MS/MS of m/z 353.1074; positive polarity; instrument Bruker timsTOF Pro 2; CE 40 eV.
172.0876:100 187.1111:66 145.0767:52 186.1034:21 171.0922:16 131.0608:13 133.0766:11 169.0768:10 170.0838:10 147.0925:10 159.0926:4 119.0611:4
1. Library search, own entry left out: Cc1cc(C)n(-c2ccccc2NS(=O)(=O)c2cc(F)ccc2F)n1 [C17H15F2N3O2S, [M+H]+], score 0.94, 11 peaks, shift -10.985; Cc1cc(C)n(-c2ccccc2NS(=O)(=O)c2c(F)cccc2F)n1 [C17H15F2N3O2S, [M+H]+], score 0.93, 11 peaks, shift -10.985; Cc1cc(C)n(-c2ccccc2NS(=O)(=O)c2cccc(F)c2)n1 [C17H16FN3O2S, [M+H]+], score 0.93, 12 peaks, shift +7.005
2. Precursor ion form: [M+H]+
3. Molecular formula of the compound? C18H16N4O2S
4. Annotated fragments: 186.1034 C11H12N3+; 172.0876 C10H10N3+; 171.0922 C11H11N2+; 170.0838 C11H10N2+; 169.0768 C11H9N2+
5. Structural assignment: n1(-c2ccccc2NS(=O)(=O)c2cccc(C#N)c2)nc(C)cc1C
